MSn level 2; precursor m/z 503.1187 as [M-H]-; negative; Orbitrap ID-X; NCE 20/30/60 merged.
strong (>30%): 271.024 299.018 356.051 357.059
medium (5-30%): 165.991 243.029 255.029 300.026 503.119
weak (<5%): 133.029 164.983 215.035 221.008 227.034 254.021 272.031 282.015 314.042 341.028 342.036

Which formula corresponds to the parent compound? C24H24O12
Groups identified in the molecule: ester, phenol, alcohol, methoxy, glycoside, benzene ring
Structure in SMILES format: COc1cc(O)c2c(=O)c(OC3OC(C)C(O)C(O)C3O)c(-c3ccc(O)cc3)oc2c1OC(C)=O
